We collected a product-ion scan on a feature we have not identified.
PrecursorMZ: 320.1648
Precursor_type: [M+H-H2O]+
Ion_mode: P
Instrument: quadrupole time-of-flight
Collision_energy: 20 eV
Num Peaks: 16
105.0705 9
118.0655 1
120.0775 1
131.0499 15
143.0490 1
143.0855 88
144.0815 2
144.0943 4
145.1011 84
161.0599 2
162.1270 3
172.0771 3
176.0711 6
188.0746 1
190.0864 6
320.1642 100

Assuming [M+H-H2O]+, what neutral mass results? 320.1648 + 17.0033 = 337.1681 Da.
10 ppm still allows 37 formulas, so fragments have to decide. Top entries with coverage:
C21H23NO3 +0.9 ppm, 99%
C18H24FNO4 -2.5 ppm, 99%
C16H24ClN5O +3.4 ppm, 99%
C15H24N5O2P +3.9 ppm, 99%
C14H20FN7O2 +5.4 ppm, 99%
Tied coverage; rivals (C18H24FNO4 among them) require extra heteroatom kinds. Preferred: C21H23NO3, +0.9 ppm, RDBE 11.
Going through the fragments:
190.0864 C11H12NO2+, loss of C10H10
176.0711 C10H10NO2+, loss of C11H12
172.0771 C11H10NO+, loss of C10H12O
162.1270 C11H16N+, loss of C10H6O2
145.1011 C11H13+, loss of C10H9NO2
144.0943 C11H12+, loss of C10H10NO2
143.0855 C11H11+, loss of C10H11NO2
131.0499 C9H7O+, loss of C12H15NO
105.0705 C8H9+, loss of C13H13NO2
Fragment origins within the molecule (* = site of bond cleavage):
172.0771 *C(=O)N1CC(Cc2cccc(*)c2)C1
162.1270 *N1CC(Cc2cccc(C)c2)C1
145.1011 *CC(C*)Cc1cccc(C)c1
144.0943 *CC(C*)Cc1cccc(C)c1
Annotation: Cc1cccc(CC2CN(C(=O)CC(C(=O)O)c3ccccc3)C2)c1, C21H23NO3
